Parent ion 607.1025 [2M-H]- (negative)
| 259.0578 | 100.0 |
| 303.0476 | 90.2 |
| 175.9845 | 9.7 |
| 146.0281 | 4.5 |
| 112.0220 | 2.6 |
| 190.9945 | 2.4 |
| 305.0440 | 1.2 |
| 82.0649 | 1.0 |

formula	C11H16N2O4S2
smiles	CCc1ncc(S(=O)(=O)N2CC(C)C(C(=O)O)C2)s1
instrument	Bruker timsTOF Pro 2
collision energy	20/40/60 eV combined
ccs	237.0
